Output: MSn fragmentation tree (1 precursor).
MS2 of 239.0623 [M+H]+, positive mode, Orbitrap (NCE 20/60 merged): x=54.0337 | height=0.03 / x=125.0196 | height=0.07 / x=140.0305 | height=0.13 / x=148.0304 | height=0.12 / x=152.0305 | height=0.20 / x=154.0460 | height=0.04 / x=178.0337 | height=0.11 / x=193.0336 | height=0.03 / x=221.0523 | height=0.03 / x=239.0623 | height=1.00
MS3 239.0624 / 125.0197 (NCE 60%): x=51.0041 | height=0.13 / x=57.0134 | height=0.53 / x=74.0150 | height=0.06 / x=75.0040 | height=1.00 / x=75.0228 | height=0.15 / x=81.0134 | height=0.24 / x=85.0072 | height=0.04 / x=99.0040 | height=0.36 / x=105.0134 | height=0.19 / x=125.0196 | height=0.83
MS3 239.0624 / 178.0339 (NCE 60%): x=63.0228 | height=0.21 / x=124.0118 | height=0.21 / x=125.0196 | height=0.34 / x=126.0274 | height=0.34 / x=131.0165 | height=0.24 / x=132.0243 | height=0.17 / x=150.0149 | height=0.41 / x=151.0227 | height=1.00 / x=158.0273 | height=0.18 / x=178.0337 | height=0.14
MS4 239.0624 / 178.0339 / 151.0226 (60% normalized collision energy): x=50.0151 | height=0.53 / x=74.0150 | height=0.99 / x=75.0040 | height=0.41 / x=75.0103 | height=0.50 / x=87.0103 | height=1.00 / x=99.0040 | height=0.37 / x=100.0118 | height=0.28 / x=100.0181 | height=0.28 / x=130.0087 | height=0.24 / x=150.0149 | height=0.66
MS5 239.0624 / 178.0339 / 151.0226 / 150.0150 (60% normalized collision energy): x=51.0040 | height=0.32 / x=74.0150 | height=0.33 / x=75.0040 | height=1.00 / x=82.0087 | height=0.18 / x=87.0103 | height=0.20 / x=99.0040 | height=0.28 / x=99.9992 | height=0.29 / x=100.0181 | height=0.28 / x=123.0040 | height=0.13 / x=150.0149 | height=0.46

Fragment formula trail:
C11H9F2N2O2+, minus C2H5O2 gives C9H4F2N2+, minus CHN gives C8H3F2N+, minus H gives C8H2F2N+
{"formula": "C11H8F2N2O2", "smiles": "Cc1cc(C(=O)O)nn1-c1c(F)cccc1F"}
